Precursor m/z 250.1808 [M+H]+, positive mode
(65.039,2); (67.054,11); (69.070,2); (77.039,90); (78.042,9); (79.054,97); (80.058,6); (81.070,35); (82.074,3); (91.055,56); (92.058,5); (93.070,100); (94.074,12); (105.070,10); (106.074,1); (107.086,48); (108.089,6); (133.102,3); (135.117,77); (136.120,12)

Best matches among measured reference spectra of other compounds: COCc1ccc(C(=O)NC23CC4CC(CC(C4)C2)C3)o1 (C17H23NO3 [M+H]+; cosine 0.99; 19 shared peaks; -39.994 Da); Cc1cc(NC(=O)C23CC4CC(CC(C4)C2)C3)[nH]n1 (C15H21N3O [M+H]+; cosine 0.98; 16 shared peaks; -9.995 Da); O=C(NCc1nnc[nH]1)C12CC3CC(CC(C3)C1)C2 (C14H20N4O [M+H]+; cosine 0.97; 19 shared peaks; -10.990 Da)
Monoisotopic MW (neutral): 249.1729
Candidate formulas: C12H24FNO3 (-2.0 ppm), C15H23NO2 (+2.6 ppm), C10H24ClN5 (+6.0 ppm); 5 CHNOPSFCl formulas within 10 ppm
Top-ranked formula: C15H23NO2
Major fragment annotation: 135.117 C10H15+; 107.086 C8H11+; 93.070 C7H9+; 81.070 C6H9+; 79.054 C6H7+; 67.054 C5H7+
Structure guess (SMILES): C1C2CC3CC1CC(NC(=O)C1CCCO1)(C2)C3
State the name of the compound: N-(adamantan-1-yl)oxolane-2-carboxamide
Which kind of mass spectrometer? Bruker timsTOF Pro 2
Energy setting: 60 eV
CCS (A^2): 160.0
